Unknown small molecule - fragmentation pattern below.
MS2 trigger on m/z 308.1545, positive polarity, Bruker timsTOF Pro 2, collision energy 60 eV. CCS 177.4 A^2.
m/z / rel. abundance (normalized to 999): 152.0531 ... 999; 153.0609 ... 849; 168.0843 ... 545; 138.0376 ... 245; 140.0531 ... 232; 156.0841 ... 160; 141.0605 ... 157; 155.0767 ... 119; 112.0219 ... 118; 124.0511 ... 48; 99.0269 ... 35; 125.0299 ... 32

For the [M+H]+ case the neutral comes to 308.1545 - 1.0073 = 307.1472 Da.
With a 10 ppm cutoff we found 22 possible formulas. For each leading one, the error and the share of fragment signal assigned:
C14H21N5OS +1.8 ppm, 100%
C11H22FN5O2S -2.0 ppm, 100%
C12H26N3O2PS -3.6 ppm, 100%
C13H25NO5S +6.1 ppm, 63%
Equal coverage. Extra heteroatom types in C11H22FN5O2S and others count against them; C14H21N5OS stands (+1.8 ppm, RDBE 7).
Fragment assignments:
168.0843 C9H14NS+, loss of C5H8N4O
156.0841 C8H14NS+, loss of C6H8N4O
153.0609 C8H11NS+, loss of C6H11N4O
152.0531 C8H10NS+, loss of C6H12N4O
141.0605 C7H11NS+, loss of C7H11N4O
140.0531 C7H10NS+, loss of C7H12N4O
138.0376 C7H8NS+, loss of C7H14N4O
We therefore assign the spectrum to Cn1cc(NC(=O)NCCc2nc(C(C)(C)C)cs2)cn1, a compound of formula C14H21N5OS.
